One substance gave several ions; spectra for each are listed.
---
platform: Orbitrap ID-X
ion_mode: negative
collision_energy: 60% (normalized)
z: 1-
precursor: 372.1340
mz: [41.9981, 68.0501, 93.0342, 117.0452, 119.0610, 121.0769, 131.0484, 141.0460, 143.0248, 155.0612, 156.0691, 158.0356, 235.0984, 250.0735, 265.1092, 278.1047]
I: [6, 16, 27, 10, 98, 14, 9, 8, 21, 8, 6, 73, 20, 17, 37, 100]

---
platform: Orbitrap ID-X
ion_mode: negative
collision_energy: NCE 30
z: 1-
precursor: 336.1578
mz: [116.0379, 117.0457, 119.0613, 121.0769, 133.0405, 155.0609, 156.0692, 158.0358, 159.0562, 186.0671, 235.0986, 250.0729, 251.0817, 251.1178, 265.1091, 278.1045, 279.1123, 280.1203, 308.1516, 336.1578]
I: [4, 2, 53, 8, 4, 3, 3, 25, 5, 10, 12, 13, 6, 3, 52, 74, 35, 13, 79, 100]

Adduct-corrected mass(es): 337.1646 from 372.1340 as [M+Cl]-; 337.1651 from 336.1578 as [M-H]-.
{"formula": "C17H19N7O", "fragments": "from the [M+Cl]- precursor, 131.0484 C7H5N3-; 121.0769 C7H9N2-; 119.0610 C7H7N2-; 117.0452 C7H5N2-; 41.9981 CNO-", "smiles": "N(C(=O)c1cnc2n1CCCC2)c1cccc(-c2nnnn2CC)c1"}
